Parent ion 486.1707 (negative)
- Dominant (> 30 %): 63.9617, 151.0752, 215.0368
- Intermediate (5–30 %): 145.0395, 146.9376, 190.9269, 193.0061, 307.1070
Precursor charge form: [M-H]-
Based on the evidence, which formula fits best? C24H29N3O6S
Structure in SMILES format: COc1cc(CS(=O)(=O)c2nc3ccccc3n2CC(=O)N2CC(C)OC(C)C2)cc(OC)c1
Instrument: Orbitrap ID-X
Collision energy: NCE 30
